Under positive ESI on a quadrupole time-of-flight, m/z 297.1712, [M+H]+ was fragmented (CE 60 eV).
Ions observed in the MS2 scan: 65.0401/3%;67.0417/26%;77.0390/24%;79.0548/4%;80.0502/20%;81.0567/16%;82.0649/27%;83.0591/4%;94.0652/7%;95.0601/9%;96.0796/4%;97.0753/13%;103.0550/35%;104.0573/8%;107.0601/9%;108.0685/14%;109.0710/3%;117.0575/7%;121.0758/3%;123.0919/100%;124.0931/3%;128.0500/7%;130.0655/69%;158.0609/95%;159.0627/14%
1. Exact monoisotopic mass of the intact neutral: 296.1637
2. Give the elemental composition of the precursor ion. C17H21N4O+
3. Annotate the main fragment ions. 158.0609 C10H8NO+; 130.0655 C9H8N+; 123.0919 C7H11N2+; 108.0685 C6H8N2+; 97.0753 C5H9N2+; 95.0601 C5H7N2+; 80.0502 C5H6N+; 77.0390 C6H5+
4. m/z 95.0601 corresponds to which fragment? C5H7N2+
5. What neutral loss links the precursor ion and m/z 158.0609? C7H13N3
6. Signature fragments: 130.0655 = indolylmethyl (quinolinium), 77.0390 = phenyl
7. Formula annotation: C17H20N4O
8. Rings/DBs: 10
9. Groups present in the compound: amide, benzene ring, indole, pyrazole
10. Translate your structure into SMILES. Cc1c(C(C)NC(=O)c2cn(C)c3ccccc23)cnn1C
